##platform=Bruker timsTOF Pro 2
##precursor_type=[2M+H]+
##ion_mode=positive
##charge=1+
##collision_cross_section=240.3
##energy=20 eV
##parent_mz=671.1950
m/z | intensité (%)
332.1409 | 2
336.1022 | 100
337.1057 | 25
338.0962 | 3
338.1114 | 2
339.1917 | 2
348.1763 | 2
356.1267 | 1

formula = C15H17N3O4S
